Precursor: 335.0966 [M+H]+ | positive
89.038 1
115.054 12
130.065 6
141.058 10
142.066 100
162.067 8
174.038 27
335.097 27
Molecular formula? C18H14N4OS. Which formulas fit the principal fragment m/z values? 174.038 C10H8NS+; 142.066 C10H8N+; 141.058 C10H7N+. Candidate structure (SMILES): Oc1ccccc1-c1nnc(SCc2ccc3ncccc3c2)[nH]1. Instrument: Bruker timsTOF Pro 2. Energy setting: stepped 20/40/60 eV. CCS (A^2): 169.0.
